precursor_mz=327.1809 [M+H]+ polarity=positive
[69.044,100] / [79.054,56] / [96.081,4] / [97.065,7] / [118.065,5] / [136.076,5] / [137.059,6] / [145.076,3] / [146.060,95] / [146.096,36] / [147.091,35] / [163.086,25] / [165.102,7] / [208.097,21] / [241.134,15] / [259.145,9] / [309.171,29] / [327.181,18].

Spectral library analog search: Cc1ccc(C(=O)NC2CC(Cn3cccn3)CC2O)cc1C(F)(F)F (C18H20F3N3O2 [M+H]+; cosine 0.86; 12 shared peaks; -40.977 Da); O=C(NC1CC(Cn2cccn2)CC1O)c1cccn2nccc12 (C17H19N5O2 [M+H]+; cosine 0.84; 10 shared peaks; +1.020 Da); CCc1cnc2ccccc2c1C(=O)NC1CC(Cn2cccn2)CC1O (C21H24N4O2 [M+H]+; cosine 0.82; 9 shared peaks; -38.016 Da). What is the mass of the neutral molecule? 326.1743. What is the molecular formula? C18H22N4O2. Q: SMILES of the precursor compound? O=C(NC1CC(Cn2cccn2)CC1O)c1ccnc2c1CCC2. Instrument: Orbitrap ID-X. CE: NCE 30%.
